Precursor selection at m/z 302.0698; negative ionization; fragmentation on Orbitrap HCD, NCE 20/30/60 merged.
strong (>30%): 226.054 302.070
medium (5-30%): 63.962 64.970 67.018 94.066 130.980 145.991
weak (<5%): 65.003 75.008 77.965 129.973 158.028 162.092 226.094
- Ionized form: [M-H]-
- So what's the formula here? C12H17NO6S
- Structure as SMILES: COCC1(C(=O)O)CCN(S(=O)(=O)c2ccoc2)CC1
